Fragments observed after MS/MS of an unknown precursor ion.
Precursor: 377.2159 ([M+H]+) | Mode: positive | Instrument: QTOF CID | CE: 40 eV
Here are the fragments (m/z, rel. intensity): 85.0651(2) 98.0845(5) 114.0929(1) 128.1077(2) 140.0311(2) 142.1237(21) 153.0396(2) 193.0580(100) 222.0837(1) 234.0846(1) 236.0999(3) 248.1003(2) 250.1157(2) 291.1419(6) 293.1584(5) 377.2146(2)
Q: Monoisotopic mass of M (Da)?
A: 376.2075
Q: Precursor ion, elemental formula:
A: C20H27F2N4O+
Q: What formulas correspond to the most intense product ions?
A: 291.1419 C15H17F2N4+, 193.0580 C10H7F2N2+, 142.1237 C8H16NO+
Q: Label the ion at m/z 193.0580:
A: C10H7F2N2+
Q: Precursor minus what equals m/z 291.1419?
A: C5H10O
Q: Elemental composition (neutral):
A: C20H26F2N4O
Q: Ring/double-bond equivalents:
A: 9
Q: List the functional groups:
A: amide, tertiary amine, benzene ring, pyrazole, aryl fluoride
Q: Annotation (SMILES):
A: CC(C)(C)C(=O)N1CCCN(Cc2ccn(-c3c(F)cccc3F)n2)CC1
Q: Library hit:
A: 1-(4-{[1-(2,6-difluorophenyl)-1H-pyrazol-3-yl]methyl}-1,4-diazepan-1-yl)-2,2-dimethylpropan-1-one
